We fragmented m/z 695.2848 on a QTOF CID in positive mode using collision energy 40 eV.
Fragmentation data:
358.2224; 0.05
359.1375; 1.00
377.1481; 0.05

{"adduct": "[2M+Na]+", "formula": "C20H20N2O3", "precursor_ion": "C40H40N4NaO6+"}
